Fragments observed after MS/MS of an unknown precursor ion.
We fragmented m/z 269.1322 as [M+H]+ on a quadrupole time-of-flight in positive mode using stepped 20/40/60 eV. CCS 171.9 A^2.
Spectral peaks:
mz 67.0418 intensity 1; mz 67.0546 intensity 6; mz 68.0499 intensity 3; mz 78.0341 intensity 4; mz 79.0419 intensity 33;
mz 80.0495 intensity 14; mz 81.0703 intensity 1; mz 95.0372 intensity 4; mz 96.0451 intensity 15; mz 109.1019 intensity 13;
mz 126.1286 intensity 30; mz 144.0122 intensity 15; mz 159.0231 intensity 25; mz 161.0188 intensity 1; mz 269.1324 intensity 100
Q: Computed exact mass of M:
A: 268.1245
Q: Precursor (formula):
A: C13H21N2O2S+
Q: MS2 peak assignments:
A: 144.0122 C5H6NO2S+; 126.1286 C8H16N+; 109.1019 C8H13+; 80.0495 C5H6N+; 79.0419 C5H5N+
Q: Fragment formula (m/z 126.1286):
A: C8H16N+
Q: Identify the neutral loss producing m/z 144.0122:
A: C8H15N
Q: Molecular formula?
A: C13H20N2O2S
Q: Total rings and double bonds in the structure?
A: 5
Q: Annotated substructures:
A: sulfonamide, pyridine
Q: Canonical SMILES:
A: O=S(=O)(NCCCC1CCCC1)c1cccnc1
Q: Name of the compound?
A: N-(3-cyclopentylpropyl)pyridine-3-sulfonamide
